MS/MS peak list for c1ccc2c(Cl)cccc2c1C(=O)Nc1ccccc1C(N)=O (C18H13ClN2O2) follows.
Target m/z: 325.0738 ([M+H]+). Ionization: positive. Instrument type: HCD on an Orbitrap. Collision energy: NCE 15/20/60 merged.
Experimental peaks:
90.0334	3	C6H4N+
146.0233	15	C8H4NO2+
161.0151	4	C10H6Cl+
179.0255	14
189.0100	43	C11H6ClO+
189.0232	18
308.0474	100	C18H11ClNO2+
